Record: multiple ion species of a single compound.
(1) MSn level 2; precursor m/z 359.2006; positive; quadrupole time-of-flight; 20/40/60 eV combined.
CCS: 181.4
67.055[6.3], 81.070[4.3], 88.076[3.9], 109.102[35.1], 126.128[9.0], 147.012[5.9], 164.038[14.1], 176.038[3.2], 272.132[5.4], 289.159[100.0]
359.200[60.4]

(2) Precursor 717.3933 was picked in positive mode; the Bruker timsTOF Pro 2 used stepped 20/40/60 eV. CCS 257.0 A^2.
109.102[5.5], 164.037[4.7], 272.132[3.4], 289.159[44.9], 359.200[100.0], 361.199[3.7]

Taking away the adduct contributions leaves 358.1933 from 359.2006 as [M+H]+; 358.1930 from 717.3933 as [2M+H]+.
Give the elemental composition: C17H30N2O4S
Formula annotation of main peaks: from the [M+H]+ precursor, 289.159 C13H25N2O3S+, 164.038 C5H10NO3S+, 126.128 C8H16N+, 109.102 C8H13+, 67.055 C5H7+
Identify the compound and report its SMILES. CCCC(=O)NCC1CCC(CNC(=O)C2CCCS2(=O)=O)CC1
